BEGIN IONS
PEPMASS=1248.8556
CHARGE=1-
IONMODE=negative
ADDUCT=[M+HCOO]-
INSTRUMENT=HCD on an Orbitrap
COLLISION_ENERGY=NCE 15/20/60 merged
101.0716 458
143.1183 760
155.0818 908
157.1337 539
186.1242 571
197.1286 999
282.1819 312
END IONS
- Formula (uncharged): C62H113N11O12
- Report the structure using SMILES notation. CCCCC(C)C(O)C1C(=O)NC(CC)C(=O)N(C)CC(=O)N(C)C(CC(C)C)C(=O)NC(C(C)C)C(=O)N(C)C(CC(C)C)C(=O)NC(C)C(=O)NC(C)C(=O)N(C)C(CC(C)C)C(=O)N(C)C(CC(C)C)C(=O)N(C)C(C(C)C)C(=O)N1C
- Molecule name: Dihydrocyclosporin A
